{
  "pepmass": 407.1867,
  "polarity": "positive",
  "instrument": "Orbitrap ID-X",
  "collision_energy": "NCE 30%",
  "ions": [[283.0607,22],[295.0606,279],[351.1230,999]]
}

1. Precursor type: [M+H]+
2. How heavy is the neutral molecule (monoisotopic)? 406.1780
3. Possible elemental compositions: C18H24ClFN8 (-0.6 ppm), C12H25F3N6O6 (+1.6 ppm), C15H24F6N4O2 (-2.3 ppm), C25H26O5 (+3.4 ppm), C11H20F6N10 (+4.3 ppm); 66 CHNOPSFCl formulas within 5 ppm
4. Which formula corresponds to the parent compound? C25H26O5
5. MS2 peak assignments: 351.1230 C21H19O5+, 295.0606 C17H11O5+
6. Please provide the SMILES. CC(C)=CCc1cc(-c2coc3c(CC=C(C)C)c(O)cc(O)c3c2=O)ccc1O
7. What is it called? isolupalbigenin
